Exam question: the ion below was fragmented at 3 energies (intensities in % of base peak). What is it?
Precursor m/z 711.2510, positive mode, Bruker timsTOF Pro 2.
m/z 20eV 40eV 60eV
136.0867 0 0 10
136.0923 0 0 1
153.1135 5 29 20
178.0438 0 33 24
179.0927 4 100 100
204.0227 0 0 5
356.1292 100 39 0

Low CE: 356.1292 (C16H18N7OS+) most intense. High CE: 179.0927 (C8H11N4O+) most intense.
Adduct: [2M+H]+
Formula: C16H17N7OS
Smiles: C(NC(=O)Nc1nc(-c2cccnc2)cs1)c1nnc(C2CC2)n1C
